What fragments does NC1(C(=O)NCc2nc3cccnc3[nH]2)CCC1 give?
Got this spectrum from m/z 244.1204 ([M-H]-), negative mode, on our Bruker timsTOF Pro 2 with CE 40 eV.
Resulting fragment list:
85.0412 12
96.0455 3
118.0405 74
131.0485 36
132.0560 4
145.0516 48
147.0674 100
159.0681 4
173.0449 10
216.0898 19
